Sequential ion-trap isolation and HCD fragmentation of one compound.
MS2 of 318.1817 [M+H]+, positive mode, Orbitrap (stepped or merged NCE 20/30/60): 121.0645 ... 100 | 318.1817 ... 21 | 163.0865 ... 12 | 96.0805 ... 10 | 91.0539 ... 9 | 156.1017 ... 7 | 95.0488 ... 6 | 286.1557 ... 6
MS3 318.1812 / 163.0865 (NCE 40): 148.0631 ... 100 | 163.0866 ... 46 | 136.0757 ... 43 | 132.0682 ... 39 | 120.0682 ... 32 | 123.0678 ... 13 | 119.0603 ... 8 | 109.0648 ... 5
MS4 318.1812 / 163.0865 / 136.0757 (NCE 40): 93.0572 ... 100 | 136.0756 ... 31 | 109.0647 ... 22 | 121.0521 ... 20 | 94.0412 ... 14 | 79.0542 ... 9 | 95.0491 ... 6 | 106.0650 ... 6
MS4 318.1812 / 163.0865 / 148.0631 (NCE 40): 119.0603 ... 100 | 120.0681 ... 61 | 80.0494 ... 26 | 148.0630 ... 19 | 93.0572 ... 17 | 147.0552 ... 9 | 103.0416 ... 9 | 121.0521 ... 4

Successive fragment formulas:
C17H24N3O3+, minus C8H13NO2 gives C9H11N2O+, minus CHN gives C8H10NO+
C17H24N3O3+, minus C8H13NO2 gives C9H11N2O+, minus CH3 gives C8H8N2O+
{"formula": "C17H23N3O3", "smiles": "COCC1(c2nc(Cc3ccc(OC)cc3)no2)CCNCC1"}
